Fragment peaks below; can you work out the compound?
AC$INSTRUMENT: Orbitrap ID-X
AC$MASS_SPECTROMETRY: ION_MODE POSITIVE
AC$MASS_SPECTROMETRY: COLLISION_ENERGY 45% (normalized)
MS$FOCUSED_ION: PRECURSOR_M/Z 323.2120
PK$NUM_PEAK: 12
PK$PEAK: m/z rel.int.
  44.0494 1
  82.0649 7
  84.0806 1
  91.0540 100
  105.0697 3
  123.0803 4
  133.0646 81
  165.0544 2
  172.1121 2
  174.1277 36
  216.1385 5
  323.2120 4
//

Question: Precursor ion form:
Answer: [M+H]+
Question: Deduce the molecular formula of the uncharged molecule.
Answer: C21H26N2O
Question: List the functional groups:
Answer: amide, tertiary amine, benzene ring, piperidine
Question: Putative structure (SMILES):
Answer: Cc1cc(C)cc(C(=O)NC2CCN(Cc3ccccc3)CC2)c1
Question: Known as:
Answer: N-(1-benzyl-4-piperidinyl)-3,5-dimethylbenzamide
